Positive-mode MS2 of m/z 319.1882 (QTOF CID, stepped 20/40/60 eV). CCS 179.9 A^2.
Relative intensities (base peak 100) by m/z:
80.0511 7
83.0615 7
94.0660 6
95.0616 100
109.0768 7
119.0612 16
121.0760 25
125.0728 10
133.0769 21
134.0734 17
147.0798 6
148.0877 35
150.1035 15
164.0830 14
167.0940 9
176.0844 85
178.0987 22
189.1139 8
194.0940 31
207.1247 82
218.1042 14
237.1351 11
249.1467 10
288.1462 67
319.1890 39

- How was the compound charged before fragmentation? [M+H]+
- Determine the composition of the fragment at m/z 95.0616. C5H7N2+
- Formula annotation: C15H22N6O2
- Which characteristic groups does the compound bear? lactam, secondary amine, pyrazole
- Structure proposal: C(C)Cc1nc(CNC2CC(=O)N(C)C2c2ccnn2C)no1
